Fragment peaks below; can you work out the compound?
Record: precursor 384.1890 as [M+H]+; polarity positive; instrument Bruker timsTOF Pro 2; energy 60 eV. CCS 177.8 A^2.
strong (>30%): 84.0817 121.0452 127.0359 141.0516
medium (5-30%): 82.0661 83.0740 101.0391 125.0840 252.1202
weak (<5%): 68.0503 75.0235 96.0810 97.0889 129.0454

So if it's [M+H]+, the molecule itself is 384.1890 - 1.0073 = 383.1817 Da.
Candidates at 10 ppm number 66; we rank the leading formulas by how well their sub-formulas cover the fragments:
C19H24F3N3O2 -0.9 ppm, 100%
C17H29N5OS2 +1.0 ppm, 100%
C22H23F2N3O +2.1 ppm, 100%
C20H28F2NO2P -2.2 ppm, 100%
C14H22FN9O3 -3.2 ppm, 100%
Coverage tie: C22H23F2N3O and C19H24F3N3O2. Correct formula C22H23F2N3O, mass error +2.1 ppm, RDBE 12.
Fragment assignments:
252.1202 C14H16F2NO+, loss of C8H8N2
141.0516 C8H7F2+, loss of C14H17N3O
127.0359 C7H5F2+, loss of C15H19N3O
121.0452 C8H6F+, loss of C14H18FN3O
84.0817 C5H10N+, loss of C17H14F2N2O
Suggested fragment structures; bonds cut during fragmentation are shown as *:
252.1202 *CC1CCCN1C(=O)CCc1cc(F)ccc1F
141.0516 *CCc1cc(F)ccc1F
127.0359 *Cc1cc(F)ccc1F
84.0817 *CC1CCCN1*
Top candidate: 3-(2,5-difluorophenyl)-1-{2-[(2-methyl-1H-1,3-benzodiazol-1-yl)methyl]pyrrolidin-1-yl}propan-1-one, C22H23F2N3O, SMILES Cc1nc2ccccc2n1CC1CCCN1C(=O)CCc1cc(F)ccc1F
